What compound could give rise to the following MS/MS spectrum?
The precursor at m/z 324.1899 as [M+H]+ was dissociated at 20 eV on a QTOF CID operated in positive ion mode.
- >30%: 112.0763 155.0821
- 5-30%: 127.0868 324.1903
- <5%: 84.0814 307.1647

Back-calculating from [M+H]+, 324.1899 - 1.0073 yields a neutral mass of 323.1826 Da.
Of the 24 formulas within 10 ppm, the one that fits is C14H24F3N3O2 (+1.7 ppm, RDBE 3).
Breaking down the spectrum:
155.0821 C7H11N2O2+, loss of C7H14F3N
127.0868 C6H11N2O+, loss of C8H14F3NO
112.0763 C6H10NO+, loss of C8H15F3N2O
Verdict: CC(C)(C)CC(NC(=O)N1CCC(C(N)=O)CC1)C(F)(F)F (formula C14H24F3N3O2).
Spatial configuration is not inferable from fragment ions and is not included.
